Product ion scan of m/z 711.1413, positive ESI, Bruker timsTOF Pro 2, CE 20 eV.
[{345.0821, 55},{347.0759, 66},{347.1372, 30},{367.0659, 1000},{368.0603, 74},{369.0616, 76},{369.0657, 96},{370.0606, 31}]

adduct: [2M+Na]+
formula: C16H16N4OS2
fragments: 367.0659 C16H16N4NaOS2+
rdbe: 11
